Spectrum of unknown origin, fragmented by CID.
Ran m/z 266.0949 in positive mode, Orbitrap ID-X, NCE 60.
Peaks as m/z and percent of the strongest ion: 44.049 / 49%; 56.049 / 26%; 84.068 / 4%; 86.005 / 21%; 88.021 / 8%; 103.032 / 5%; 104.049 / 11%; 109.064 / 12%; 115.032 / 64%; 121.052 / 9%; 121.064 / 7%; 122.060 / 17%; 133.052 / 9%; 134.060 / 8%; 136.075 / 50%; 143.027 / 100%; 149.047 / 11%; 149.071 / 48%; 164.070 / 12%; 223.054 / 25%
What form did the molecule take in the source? [M+H]+
What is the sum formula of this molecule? C12H15N3O2S
Which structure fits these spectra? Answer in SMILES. COc1ccc(NC(=O)CSC2=NCCN2)cc1
